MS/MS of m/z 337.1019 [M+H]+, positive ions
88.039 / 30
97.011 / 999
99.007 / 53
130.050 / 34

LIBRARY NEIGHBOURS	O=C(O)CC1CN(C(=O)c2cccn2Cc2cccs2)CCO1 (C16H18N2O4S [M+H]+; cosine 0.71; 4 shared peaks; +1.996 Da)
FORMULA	C16H17FN2O3S
FRAGMENTS	130.050 C5H8NO3+; 99.007 C4H3O3+; 97.011 C5H5S+; 88.039 C3H6NO2+
SMILES	COC(=O)NCCC(=O)N(Cc1cccs1)c1ccc(F)cc1
INSTRUMENT	Bruker timsTOF Pro 2
COLLISION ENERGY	20/40/60 eV combined
CCS	173.5
